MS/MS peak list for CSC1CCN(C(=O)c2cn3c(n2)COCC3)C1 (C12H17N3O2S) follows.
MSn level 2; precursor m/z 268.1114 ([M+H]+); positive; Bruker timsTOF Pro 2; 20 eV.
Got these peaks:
[268.112, 100]
[151.051, 86]
[220.109, 24]
[101.042, 23]
[180.078, 17]
